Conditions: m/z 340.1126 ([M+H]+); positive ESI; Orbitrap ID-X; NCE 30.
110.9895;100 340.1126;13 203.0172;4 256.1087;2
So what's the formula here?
C18H17N3O2S
What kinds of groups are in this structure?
amide, benzene ring, pyrrolidine, thiophene
Canonical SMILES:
Cc1noc(C2CN(C(=O)c3cccs3)CC2c2ccccc2)n1
